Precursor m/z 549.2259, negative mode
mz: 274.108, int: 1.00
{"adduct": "[2M-H]-", "formula": "C15H17NO4", "rdbe": "8", "instrument": "Bruker timsTOF Pro 2", "collision_energy": "20 eV", "ccs": "232.9"}
